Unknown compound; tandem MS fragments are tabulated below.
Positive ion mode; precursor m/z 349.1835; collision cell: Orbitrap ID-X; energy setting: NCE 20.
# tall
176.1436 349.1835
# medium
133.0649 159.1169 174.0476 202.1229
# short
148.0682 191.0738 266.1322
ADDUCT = [M+H]+
FORMULA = C18H22F2N4O
SMILES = C1C(c2cc(C)cc(C)c2)CCN1C(=O)Nc1cnn(CC(F)F)c1
